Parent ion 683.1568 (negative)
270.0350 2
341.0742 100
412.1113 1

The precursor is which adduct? [2M-H]-. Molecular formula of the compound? C13H18N4O3S2. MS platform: Bruker timsTOF Pro 2. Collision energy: 20 eV. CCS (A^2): 242.7.
